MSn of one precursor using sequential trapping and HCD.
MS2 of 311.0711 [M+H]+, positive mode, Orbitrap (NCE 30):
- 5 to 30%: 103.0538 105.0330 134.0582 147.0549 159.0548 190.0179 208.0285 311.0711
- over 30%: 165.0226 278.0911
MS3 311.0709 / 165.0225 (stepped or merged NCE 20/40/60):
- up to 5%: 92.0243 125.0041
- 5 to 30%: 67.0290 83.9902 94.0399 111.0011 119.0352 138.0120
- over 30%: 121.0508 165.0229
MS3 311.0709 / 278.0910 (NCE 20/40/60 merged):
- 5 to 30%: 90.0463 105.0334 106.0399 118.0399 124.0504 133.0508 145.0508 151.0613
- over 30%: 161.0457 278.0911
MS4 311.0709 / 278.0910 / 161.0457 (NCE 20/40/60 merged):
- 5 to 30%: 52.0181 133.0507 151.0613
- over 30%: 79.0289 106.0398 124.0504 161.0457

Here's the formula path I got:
C14H11N6OS+, minus C8H6N2O gives C6H5N4S+
C14H11N6OS+, minus HS gives C14H10N6O+
Determine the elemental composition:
C14H10N6OS
Identify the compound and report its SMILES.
c1ccc(-c2nnc(CSc3ncnc4nc[nH]c34)o2)cc1
Identity:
6-{[(5-phenyl-1,3,4-oxadiazol-2-yl)methyl]sulfanyl}-9H-purine
